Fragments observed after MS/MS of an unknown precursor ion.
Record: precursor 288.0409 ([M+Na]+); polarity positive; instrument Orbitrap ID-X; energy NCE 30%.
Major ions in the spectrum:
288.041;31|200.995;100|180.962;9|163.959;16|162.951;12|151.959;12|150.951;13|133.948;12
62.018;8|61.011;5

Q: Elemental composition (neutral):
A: C13H12ClNO3
Q: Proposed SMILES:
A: CCOC(=O)COc1ccc(Cl)c2cccnc12
